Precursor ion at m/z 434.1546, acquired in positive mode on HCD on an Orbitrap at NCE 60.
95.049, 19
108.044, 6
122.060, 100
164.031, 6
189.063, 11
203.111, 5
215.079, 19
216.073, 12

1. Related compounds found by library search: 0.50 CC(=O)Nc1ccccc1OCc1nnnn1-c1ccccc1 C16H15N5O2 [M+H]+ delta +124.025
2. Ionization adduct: [M+H]+
3. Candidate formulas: C19H18F3N7O2 (-0.2 ppm), C18H29Cl2N5OS (+0.8 ppm), C20H27F3NO2PS (+4.9 ppm); 97 CHNOPSFCl formulas within 5 ppm
4. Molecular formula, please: C19H18F3N7O2
5. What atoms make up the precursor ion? C19H19F3N7O2+
6. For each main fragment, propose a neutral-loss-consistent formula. 216.073 C9H9F3N3+, 215.079 C10H10F3N2+, 95.049 C6H7O+
7. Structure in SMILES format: COc1ccc(-n2nnc(C(=O)N3CCN(c4ccc(C(F)(F)F)cn4)CC3)n2)cc1
